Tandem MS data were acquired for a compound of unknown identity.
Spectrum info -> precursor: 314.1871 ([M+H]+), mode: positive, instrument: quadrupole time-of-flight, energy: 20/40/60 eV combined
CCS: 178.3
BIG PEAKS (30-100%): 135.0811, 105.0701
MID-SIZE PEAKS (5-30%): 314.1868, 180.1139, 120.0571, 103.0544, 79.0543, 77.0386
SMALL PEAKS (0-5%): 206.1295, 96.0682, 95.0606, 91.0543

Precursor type [M+H]+; M(neutral) = 314.1871 - 1.0073 = 313.1798 Da.
Mass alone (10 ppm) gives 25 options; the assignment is C18H23N3O2, error +2.5 ppm, RDBE 9.
Going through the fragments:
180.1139 C9H14N3O+, loss of C9H10O
135.0811 C9H11O+, loss of C9H13N3O
105.0701 C8H9+, loss of C10H15N3O2
103.0544 C8H7+, loss of C10H17N3O2
79.0543 C6H7+, loss of C12H17N3O2
Fragment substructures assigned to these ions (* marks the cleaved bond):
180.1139 *Nc1ccc(N2CCOCC2)cn1
135.0811 *C(C)c1ccccc1OC
105.0701 *c1ccccc1C(*)C
103.0544 *c1ccccc1C(*)C
Formula C18H23N3O2 - structure COc1ccccc1C(C)Nc1ccc(N2CCOCC2)cn1.
